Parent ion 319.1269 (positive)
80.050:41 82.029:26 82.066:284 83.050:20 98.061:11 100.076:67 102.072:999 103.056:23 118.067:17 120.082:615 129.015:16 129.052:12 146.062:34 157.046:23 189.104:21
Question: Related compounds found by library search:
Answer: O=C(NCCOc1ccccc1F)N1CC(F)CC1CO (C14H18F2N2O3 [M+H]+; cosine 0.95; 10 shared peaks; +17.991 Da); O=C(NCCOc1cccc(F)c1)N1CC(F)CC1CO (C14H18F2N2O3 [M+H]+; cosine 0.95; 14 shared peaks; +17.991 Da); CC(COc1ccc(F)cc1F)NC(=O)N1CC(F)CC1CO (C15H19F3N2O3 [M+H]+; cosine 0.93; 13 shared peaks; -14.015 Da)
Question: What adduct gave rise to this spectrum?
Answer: [M+H]+
Question: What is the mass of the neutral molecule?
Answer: 318.1191
Question: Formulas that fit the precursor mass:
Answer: C14H17F3N2O3 (+1.6 ppm), C11H18F4N2O4 (-2.0 ppm), C18H20FO2P (+3.5 ppm), C14H20ClF5 (+7.1 ppm), C22H16F2 (-7.5 ppm); 56 CHNOPSFCl formulas within 10 ppm
Question: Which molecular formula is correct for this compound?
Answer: C14H17F3N2O3
Question: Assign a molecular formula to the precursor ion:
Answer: C14H18F3N2O3+
Question: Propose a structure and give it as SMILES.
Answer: O=C(NCCOc1ccc(F)cc1F)N1CC(F)CC1CO
Question: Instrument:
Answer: Bruker timsTOF Pro 2
Question: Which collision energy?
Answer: 40 eV
Question: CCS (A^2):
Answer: 168.1
